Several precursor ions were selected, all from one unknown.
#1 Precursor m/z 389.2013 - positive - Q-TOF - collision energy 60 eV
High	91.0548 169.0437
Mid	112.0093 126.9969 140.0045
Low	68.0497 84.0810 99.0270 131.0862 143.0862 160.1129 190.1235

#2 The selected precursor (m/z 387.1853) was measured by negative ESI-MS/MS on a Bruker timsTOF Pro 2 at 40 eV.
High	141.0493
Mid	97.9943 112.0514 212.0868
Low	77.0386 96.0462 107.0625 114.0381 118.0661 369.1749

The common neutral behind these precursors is 388.1940 from 389.2013 as [M+H]+; 388.1926 from 387.1853 as [M-H]-.
What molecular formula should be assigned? C20H28N4O2S. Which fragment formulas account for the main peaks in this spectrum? from the [M+H]+ precursor, 169.0437 C7H9N2OS+, 140.0045 C5H4N2OS+, 126.9969 C4H3N2OS+, 112.0093 C4H4N2S+, 91.0548 C7H7+. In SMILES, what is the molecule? c1(CN2CCC(O)(CN(C)C(=O)Nc3ncc(CCC)s3)C2)ccccc1. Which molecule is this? 1-[(1-benzyl-3-hydroxypyrrolidin-3-yl)methyl]-1-methyl-3-(5-propyl-1,3-thiazol-2-yl)urea.
